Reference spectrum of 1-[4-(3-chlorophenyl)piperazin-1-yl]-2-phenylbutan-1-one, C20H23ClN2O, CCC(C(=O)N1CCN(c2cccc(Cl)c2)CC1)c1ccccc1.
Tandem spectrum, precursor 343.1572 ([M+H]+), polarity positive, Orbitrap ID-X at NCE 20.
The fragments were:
peak 91.0539 I=141 "C7H7+"; peak 119.0852 I=1000 "C9H11+"; peak 195.0681 I=21 "C10H12ClN2+"; peak 197.0838 I=984 "C10H14ClN2+"; peak 343.1566 I=307 "C20H24ClN2O+"
